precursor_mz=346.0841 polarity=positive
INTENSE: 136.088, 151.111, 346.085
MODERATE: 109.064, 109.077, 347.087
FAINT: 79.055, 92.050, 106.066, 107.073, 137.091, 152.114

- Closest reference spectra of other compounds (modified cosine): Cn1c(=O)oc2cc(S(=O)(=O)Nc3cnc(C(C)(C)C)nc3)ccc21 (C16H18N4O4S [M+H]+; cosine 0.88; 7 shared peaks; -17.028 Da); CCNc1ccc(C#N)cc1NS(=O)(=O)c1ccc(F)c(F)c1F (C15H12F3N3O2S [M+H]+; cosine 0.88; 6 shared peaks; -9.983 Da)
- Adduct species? [M+H]+
- Formula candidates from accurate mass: C11H15F4N3O3S (-0.6 ppm), C14H14F3N3O2S (+2.7 ppm), C10H14F3N3O7 (-4.5 ppm); 98 CHNOPSFCl formulas within 10 ppm
- Neutral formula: C14H14F3N3O2S
- Moieties: sulfonamide; benzene ring; aryl fluoride
- Assigned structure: CC(C)(C)c1ccc(NS(=O)(=O)c2cc(F)c(F)c(F)c2)nn1
- Library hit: N-(6-tert-butylpyridazin-3-yl)-3,4,5-trifluorobenzene-1-sulfonamide
- MS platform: Bruker timsTOF Pro 2
- Which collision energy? 20/40/60 eV combined
- CCS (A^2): 177.8
